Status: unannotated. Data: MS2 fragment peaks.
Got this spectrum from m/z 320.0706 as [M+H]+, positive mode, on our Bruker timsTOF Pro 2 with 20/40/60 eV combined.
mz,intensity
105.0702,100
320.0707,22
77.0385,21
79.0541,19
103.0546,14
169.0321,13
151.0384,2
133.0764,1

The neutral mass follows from [M+H]+ as 320.0706 - 1.0073 = 319.0633 Da.
formula_candidates=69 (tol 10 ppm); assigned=C14H13N3O4S; error=+2.0 ppm; rdbe=10
Key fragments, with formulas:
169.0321 C8H9O2S+, loss of C6H5N3O2
105.0702 C8H9+, loss of C6H5N3O4S
103.0546 C8H7+, loss of C6H7N3O4S
77.0385 C6H5+, loss of C8H9N3O4S; phenyl
Correct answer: Cc1ccc(C)c(S(=O)(=O)Nc2nnc(-c3ccco3)o2)c1 with formula C14H13N3O4S
